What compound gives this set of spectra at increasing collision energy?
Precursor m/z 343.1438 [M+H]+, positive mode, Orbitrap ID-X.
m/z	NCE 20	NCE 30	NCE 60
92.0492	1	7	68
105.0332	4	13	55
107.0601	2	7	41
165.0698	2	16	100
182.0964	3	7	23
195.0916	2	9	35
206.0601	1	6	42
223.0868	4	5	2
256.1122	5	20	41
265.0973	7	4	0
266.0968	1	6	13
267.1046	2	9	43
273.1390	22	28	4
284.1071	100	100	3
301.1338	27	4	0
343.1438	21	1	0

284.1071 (C20H14NO+) dominates at low energy and 165.0698 (C13H9+) at high energy.
Q: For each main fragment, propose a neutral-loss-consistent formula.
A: 301.1338 C20H17N2O+, 284.1071 C20H14NO+, 273.1390 C19H17N2+, 267.1046 C20H13N+, 266.0968 C20H12N+, 256.1122 C19H14N+, 206.0601 C14H8NO+, 182.0964 C13H12N+
Q: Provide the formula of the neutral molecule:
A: C22H18N2O2
Q: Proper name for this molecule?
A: 2-methyl-4,6,6-triphenyl-4H-1,3,4-oxadiazin-5(6H)-one
Q: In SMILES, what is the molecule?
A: CC1=NN(c2ccccc2)C(=O)C(c2ccccc2)(c2ccccc2)O1
